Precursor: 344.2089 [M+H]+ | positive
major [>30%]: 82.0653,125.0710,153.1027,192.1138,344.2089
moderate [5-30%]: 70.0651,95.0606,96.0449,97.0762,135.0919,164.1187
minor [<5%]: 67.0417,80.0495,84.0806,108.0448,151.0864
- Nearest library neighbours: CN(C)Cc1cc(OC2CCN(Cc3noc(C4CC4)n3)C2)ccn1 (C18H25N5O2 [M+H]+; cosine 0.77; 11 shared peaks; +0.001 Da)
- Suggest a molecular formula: C18H25N5O2
- Diagnostic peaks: 70.0651 = pyrrolinium (proline/pyrrolidine immonium)
- What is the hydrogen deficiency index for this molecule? 9
- Anyone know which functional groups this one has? tertiary amine, pyridine, pyrrolidine
- Which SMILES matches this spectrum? CN(C)Cc1cc(OC2CCN(Cc3nc(C4CC4)no3)C2)ccn1
- MS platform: Bruker timsTOF Pro 2
- Collision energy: 20/40/60 eV combined
- CCS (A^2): 181.5
